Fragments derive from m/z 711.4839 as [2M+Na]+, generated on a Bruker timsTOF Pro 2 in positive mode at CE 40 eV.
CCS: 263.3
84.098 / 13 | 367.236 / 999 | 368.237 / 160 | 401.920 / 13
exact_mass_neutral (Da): 344.2464. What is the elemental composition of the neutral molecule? C21H32N2O2. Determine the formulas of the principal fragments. 367.236 C21H32N2NaO2+.
